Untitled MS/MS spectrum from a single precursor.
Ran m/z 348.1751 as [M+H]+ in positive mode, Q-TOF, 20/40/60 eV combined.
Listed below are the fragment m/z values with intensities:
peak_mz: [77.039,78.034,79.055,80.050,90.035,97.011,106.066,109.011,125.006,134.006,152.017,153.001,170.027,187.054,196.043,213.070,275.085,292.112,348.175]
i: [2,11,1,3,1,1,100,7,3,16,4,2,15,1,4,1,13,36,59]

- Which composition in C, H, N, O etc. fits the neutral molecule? C18H25N3O2S
- Resolved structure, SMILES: CC(NCc1ccccc1S(=O)(=O)NC(C)(C)C)c1ccccn1
